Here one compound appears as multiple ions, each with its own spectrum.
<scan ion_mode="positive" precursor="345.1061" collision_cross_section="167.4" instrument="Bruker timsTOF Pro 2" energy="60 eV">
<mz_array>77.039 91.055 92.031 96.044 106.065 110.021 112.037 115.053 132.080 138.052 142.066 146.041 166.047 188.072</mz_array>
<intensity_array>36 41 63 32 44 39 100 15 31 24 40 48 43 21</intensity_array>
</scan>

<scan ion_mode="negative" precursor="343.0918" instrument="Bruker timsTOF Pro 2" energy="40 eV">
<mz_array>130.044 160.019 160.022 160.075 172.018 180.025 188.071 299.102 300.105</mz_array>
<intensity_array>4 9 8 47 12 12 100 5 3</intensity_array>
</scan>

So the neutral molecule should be 344.0988 from 345.1061 as [M+H]+; 344.0991 from 343.0918 as [M-H]-.
formula	C15H15F3N2O4
fragments	from the [M-H]- precursor, 299.102 C14H14F3N2O2-, 188.071 C11H10NO2-, 160.075 C10H10NO-, 160.022 C6H4F2NO2-
smiles	O=C(O)Cc1cccc(NC(=O)C2CC(=O)N(CC(F)(F)F)C2)c1
